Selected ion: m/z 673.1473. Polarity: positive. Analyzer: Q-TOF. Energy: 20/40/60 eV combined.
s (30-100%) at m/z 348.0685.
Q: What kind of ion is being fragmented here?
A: [2M+Na]+
Q: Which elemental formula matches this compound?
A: C13H10F3N5O2
